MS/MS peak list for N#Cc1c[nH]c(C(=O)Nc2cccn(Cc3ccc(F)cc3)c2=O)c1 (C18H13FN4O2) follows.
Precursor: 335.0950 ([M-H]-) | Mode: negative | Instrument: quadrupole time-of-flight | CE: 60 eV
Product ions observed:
89.0144 (9), 90.0220 (36), 91.0304 (70), 108.0331 (94), 116.0255 (100), 118.0176 (7), 135.0202 (26), 155.0484 (8), 181.0516 (58), 182.0356 (9), 209.0473 (37), 225.0428 (27)
CCS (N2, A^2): 185.4
